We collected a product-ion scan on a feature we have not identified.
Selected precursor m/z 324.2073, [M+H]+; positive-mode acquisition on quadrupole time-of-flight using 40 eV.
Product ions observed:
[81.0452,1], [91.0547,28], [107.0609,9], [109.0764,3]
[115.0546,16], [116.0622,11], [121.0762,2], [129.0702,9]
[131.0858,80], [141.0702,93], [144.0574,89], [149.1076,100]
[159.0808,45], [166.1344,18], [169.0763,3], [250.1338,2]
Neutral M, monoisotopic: 323.1998. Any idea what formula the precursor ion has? C20H26N3O+. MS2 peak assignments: 159.0808 C11H11O+, 149.1076 C9H13N2+, 141.0702 C11H9+, 131.0858 C10H11+, 91.0547 C7H7+. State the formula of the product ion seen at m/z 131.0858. C10H11+. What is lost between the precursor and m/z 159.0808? C9H15N3. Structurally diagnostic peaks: 91.0547 = benzyl/tropylium. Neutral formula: C20H25N3O. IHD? 10. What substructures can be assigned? amide; benzene ring; pyrimidine. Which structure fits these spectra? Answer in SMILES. CC1C(C(=O)NC(c2ncccn2)C(C)(C)C)C1c1ccccc1.
